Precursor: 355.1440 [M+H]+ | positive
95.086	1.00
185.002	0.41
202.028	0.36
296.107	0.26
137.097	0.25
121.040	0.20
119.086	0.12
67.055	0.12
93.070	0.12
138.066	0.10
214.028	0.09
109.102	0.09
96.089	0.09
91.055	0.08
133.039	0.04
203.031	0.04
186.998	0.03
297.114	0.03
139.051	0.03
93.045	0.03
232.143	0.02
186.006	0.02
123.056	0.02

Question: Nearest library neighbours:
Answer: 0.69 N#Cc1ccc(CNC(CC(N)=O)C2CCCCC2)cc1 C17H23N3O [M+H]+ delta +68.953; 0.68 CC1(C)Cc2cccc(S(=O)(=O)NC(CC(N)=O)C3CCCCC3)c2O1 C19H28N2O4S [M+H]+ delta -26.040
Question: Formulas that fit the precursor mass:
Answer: C15H28ClFN2S2 (+0.2 ppm), C15H22N4O4S (+1.5 ppm), C13H24FN2O6P (+3.2 ppm), C11H21F2N6O3P (-3.8 ppm), C21H23O3P (-5.0 ppm); 76 CHNOPSFCl formulas within 10 ppm
Question: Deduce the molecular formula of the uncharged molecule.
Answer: C15H22N4O4S
Question: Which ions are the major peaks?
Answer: 296.107 C13H18N3O3S+, 185.002 C6H5N2O3S+, 137.097 C9H13O+, 121.040 C6H5N2O+, 95.086 C7H11+
Question: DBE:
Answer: 7
Question: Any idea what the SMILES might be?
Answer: C(N)(=O)CC(NC(=O)c1ccnc(S(N)(=O)=O)c1)C1CCCCC1
Question: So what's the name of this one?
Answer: 3-cyclohexyl-3-[(2-sulfamoylpyridin-4-yl)formamido]propanamide
Question: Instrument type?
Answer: Bruker timsTOF Pro 2
Question: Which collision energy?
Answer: 40 eV
Question: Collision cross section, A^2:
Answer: 190.4
